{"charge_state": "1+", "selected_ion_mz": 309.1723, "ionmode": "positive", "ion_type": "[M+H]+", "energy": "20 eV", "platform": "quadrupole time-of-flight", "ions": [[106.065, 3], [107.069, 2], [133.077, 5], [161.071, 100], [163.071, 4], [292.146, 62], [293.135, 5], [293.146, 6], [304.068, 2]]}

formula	C18H20N4O
smiles	Cc1ncc(C(=O)NC2Cc3ccccc3C2N)c(C2CC2)n1
